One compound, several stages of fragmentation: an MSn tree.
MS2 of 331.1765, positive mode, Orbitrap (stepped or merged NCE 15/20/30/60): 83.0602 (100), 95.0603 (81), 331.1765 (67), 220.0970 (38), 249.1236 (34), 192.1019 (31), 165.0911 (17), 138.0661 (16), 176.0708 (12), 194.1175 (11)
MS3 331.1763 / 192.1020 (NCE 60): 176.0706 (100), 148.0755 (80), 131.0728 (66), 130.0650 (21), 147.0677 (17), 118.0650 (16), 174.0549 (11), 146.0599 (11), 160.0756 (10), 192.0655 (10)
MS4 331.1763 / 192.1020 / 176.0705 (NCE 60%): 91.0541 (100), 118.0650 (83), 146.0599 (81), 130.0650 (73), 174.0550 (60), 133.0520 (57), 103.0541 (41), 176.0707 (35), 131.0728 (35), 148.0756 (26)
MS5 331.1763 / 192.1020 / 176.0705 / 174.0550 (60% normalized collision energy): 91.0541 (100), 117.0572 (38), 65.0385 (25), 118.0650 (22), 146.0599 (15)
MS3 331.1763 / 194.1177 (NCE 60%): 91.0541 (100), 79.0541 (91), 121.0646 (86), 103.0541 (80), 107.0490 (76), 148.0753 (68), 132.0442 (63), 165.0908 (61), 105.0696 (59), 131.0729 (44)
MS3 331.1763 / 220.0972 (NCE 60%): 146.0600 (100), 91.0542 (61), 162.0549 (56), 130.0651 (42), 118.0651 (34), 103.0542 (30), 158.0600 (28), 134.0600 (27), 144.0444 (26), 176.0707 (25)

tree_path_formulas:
C17H23N4O3+, minus C6H9N3O gives C11H14NO2+, minus CH4 gives C10H10NO2+, minus H2 gives C10H8NO2+
C17H23N4O3+, minus C6H7N3O gives C11H16NO2+
C17H23N4O3+, minus C5H9N3 gives C12H14NO3+
ADDUCT	[M+H]+
FORMULA	C17H22N4O3
SMILES	COc1cc2c(cc1OC)CN(C(=O)NCc1cn[nH]c1C)CC2
